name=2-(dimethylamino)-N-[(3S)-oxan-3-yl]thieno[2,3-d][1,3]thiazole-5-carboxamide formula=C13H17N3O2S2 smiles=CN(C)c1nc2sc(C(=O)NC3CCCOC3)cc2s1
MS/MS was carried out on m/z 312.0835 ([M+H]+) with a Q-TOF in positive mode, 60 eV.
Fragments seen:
68.980 4
72.999 4
88.022 100
93.975 2
95.061 3
95.991 3
100.952 4
112.022 5
112.952 19
139.033 17
139.963 4
149.017 3
150.024 3
153.977 2
167.982 3
183.005 77
211.000 17
